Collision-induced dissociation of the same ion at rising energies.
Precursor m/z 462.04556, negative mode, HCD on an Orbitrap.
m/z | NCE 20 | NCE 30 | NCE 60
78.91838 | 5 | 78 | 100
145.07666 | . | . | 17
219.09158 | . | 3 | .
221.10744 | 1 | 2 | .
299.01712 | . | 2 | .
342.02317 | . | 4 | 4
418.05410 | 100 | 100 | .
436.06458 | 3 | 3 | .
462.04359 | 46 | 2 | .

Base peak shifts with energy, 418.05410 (C22H17BrN3O-) first, then 78.91838 (Br-) at the top of the ramp.
ADDUCT	[M-H]-
FRAGMENTS	418.05410 C22H17BrN3O-, 145.07666 C9H9N2-, 78.91838 Br-
FORMULA	C23H18BrN3O3
SMILES	Cc1cc(C=C(C#N)C(=O)Nc2cccc(Br)c2)c(C)n1-c1ccc(C(=O)O)cc1
